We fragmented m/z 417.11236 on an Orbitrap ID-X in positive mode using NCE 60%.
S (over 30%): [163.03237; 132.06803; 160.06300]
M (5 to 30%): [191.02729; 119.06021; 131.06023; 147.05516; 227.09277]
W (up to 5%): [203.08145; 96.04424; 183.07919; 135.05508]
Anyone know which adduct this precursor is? [M+H]+. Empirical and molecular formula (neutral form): C21H16N6O2S. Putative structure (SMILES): Cc1ccc(-c2cc3c(=O)[nH]nc(SCc4cc(=O)n5ccccc5n4)n3n2)cc1.
